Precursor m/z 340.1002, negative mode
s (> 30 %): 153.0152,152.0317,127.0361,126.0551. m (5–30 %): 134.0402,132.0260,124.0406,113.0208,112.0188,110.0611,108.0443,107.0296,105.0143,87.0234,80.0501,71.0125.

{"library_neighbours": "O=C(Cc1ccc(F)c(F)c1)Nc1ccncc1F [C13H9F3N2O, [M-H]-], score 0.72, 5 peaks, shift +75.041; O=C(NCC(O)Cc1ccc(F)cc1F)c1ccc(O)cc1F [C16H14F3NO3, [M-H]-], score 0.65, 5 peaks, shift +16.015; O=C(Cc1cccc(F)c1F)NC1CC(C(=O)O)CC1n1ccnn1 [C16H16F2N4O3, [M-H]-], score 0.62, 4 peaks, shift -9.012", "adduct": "[M-H]-", "formula": "C16H17F2NO5", "fragments": "152.0317 C8H4F2N-; 127.0361 C7H5F2-; 126.0551 C6H8NO2-", "smiles": "COC(=O)C(NC(=O)Cc1cccc(F)c1F)C1CC(C(=O)O)C1", "instrument": "Bruker timsTOF Pro 2", "collision_energy": "60 eV", "ccs": "175.2"}
